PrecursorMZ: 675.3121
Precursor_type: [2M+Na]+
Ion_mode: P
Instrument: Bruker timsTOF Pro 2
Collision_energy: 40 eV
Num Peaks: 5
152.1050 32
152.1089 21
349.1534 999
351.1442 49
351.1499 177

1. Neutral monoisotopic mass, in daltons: 326.1630
2. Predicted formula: C19H22N2O3
3. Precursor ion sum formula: C38H44N4NaO6+
4. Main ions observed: 349.1534 C19H22N2NaO3+
5. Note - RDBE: 10
6. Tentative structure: COc1ccccc1C1CC1NC(=O)NCCc1cccc(O)c1
